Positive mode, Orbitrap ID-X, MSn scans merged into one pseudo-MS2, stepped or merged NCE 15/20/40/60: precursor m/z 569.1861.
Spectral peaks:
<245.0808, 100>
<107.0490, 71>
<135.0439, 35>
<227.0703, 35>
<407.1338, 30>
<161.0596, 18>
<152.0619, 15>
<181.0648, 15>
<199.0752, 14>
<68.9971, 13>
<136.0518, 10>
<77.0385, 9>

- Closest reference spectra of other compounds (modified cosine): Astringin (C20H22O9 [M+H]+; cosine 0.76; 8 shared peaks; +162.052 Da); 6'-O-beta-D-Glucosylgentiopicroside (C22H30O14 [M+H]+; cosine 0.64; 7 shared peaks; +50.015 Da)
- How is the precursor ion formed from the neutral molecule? [M+H]+
- MONOISOTOPIC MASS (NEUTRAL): 568.1792
- Formula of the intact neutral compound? C26H32O14
- Which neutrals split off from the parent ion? C6H10O5 (an anhydrohexose) to 407.1338
- What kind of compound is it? Stilbenes / Stilbene glycosides
- What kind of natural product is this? Shikimates and Phenylpropanoids; Stilbenoids; Monomeric stilbenes
- Structure, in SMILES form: OCC1OC(Oc2cc(O)cc(C=Cc3ccc(OC4OC(CO)C(O)C(O)C4O)cc3O)c2)C(O)C(O)C1O
- Chemical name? Mulberroside A
